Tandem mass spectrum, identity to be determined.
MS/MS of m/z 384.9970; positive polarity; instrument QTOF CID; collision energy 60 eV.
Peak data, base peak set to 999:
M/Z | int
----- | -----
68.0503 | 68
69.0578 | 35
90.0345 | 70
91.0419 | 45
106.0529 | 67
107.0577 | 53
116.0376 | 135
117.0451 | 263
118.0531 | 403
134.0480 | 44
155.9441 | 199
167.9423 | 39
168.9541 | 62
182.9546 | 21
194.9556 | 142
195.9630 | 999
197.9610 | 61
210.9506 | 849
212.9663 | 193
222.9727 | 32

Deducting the [M+H]+ adduct from the precursor gives 384.9970 - 1.0073 = 383.9897 Da.
Elemental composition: C13H13BrN4O3S, +1.4 ppm, RDBE 9.
Fragment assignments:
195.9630 C7H5BrN2+, loss of C6H9N2O3S
194.9556 C7H4BrN2+, loss of C6H10N2O3S
118.0531 C7H6N2+, loss of C6H8BrN2O3S
117.0451 C7H5N2+, loss of C6H9BrN2O3S
116.0376 C7H4N2+, loss of C6H10BrN2O3S
Each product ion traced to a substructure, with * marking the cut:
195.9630 *c1c[nH]c2ncc(Br)cc12
194.9556 *c1c[nH]c2ncc(Br)cc12
118.0531 *c1cnc2[nH]cc(*)c2c1
117.0451 *c1cnc2[nH]cc(*)c2c1
Candidate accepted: N#CCC1(O)CCN(S(=O)(=O)c2c[nH]c3ncc(Br)cc23)C1, C13H13BrN4O3S.
